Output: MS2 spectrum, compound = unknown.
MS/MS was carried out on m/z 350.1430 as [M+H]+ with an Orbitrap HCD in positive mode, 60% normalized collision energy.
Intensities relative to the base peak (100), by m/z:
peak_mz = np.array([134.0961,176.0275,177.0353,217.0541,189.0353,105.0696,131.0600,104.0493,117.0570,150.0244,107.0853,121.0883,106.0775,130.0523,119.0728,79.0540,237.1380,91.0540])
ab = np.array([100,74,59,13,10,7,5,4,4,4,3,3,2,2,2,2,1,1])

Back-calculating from [M+H]+, 350.1430 - 1.0073 yields a neutral mass of 349.1357 Da.
Mass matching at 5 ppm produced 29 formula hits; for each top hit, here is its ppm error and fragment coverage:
C19H19N5S -1.1 ppm, 100%
C13H18F3N5O3 -1.3 ppm, 99%
C20H25Cl2N -2.0 ppm, 48%
C14H22F2N3O3P -2.8 ppm, 99%
C16H20FN5OS -4.4 ppm, 100%
Rather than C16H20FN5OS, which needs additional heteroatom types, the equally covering C19H19N5S is selected (-1.1 ppm, RDBE 13).
Major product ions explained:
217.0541 C10H9N4S+, loss of C9H11N
189.0353 C9H7N3S+, loss of C10H13N2
177.0353 C8H7N3S+, loss of C11H13N2
176.0275 C8H6N3S+, loss of C11H14N2
134.0961 C9H12N+, loss of C10H8N4S
Everything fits Cc1ccc(NCc2nnc(SCC#N)n2-c2ccccc2)c(C)c1, a C19H19N5S molecule.
